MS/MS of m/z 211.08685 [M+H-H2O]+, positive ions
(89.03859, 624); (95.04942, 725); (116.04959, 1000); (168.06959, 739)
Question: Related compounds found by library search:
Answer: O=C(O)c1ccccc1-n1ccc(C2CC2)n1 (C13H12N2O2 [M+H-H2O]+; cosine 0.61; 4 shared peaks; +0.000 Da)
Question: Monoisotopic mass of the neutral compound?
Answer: 228.0899
Question: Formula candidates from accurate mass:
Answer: C5H14ClFN6O (-0.1 ppm), C13H12N2O2 (+1.1 ppm), C6H12N8S (-1.9 ppm), C7H18Cl2N4 (-3.1 ppm), C8H13ClN6 (+4.9 ppm); 8 CHNOPSFCl formulas within 5 ppm
Question: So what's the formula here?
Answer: C13H12N2O2
Question: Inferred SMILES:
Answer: O=C(O)c1cc(C2CC2)nn1-c1ccccc1
Question: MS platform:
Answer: Orbitrap ID-X
Question: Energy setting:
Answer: 45% (normalized)
